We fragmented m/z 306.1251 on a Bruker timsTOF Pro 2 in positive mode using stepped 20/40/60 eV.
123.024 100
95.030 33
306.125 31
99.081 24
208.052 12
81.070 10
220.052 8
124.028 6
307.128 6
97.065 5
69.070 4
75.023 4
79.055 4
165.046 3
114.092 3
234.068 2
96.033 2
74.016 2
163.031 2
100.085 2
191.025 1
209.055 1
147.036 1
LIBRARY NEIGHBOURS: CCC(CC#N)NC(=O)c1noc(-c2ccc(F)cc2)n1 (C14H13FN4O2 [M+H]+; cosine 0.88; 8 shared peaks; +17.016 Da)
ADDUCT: [M+H]+
FORMULA: C15H16FN3O3
PRECURSOR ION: C15H17FN3O3+
FRAGMENTS: 220.052 C10H7FN3O2+; 208.052 C9H7FN3O2+; 99.081 C6H11O+; 95.030 C6H4F+; 81.070 C6H9+
SMILES: CC(NC(=O)c1noc(-c2ccc(F)cc2)n1)C1CCOC1
NAME: 5-(4-fluorophenyl)-N-[1-(oxolan-3-yl)ethyl]-1,2,4-oxadiazole-3-carboxamide
